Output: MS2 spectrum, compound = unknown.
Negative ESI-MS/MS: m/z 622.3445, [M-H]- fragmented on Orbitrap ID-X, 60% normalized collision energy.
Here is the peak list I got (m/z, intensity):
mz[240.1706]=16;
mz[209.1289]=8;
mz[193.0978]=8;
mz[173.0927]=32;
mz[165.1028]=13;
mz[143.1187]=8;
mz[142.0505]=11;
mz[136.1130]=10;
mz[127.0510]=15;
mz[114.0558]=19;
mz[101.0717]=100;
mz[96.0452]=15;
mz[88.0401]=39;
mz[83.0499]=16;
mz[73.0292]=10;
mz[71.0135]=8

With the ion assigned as [M-H]-, the free molecule has mass 622.3445 + 1.0073 = 623.3518.
5 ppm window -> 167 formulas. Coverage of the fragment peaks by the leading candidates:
C29H44F3N9O3 -0.2 ppm, 100%
C24H50N9O8P -0.4 ppm, 100%
C30H49N5O9 -2.0 ppm, 100%
Tied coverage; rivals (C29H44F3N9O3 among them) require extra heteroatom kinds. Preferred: C30H49N5O9, -2.0 ppm, RDBE 9.
Consistent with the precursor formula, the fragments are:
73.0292 C3H5O2-, loss of C27H43N5O7
71.0135 C3H3O2-, loss of C27H45N5O7
Cleaved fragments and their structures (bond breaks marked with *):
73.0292 *C(C)C(=O)O
71.0135 *C(C)C(=O)O
What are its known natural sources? Metarhizium anisopliae
What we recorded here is Destruxin D, with formula C30H49N5O9 and SMILES C(C)C(C)C1NC(=O)C2CCCN2C(=O)C(CC(C)C(=O)O)OC(=O)CCNC(=O)C(C)N(C)C(=O)C(C(C)C)N(C)C1=O.
